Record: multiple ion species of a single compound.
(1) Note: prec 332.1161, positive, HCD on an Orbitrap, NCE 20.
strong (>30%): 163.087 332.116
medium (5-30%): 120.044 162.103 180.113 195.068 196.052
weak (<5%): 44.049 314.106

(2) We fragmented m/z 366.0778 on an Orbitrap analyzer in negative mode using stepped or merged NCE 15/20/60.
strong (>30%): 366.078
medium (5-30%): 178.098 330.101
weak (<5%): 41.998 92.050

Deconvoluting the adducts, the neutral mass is 331.1088 from 332.1161 as [M+H]+, 331.1084 from 366.0778 as [M+Cl]-.
1. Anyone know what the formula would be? C17H18ClN3O2
2. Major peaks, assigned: from the [M+Cl]- precursor, 330.101 C17H17ClN3O2-, 178.098 C9H12N3O-, 41.998 CNO-
3. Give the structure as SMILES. Cc1ccc(C(=O)NCCNC(=O)Cc2ccc(Cl)cc2)cn1
